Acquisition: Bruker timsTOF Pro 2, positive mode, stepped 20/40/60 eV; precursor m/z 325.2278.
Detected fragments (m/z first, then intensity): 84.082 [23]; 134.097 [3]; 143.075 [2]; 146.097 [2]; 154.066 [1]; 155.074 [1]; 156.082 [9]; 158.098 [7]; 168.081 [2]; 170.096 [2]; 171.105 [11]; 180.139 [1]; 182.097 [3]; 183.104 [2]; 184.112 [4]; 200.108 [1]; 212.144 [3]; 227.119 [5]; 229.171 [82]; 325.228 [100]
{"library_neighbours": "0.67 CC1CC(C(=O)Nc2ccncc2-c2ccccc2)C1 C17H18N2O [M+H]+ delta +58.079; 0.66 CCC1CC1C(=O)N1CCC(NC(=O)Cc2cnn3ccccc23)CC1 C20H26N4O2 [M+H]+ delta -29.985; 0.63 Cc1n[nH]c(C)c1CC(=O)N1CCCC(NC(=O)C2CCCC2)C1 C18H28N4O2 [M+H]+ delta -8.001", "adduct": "[M+H]+", "formula": "C21H28N2O", "name": "2-cyclobutyl-1-[4-(7-ethyl-1H-indol-3-yl)piperidin-1-yl]ethan-1-one", "smiles": "CCc1cccc2c(C3CCN(C(=O)CC4CCC4)CC3)c[nH]c12"}
